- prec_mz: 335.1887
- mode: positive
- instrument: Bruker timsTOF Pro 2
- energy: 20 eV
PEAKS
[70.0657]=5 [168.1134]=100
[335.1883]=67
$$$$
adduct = [M+H]+
formula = C17H23FN4O2
fragments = 168.1134 C8H14N3O+; 70.0657 C4H8N+
smiles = CN(Cc1ccccc1F)C(=O)CN1CCC2C(C1)NC(=O)N2C
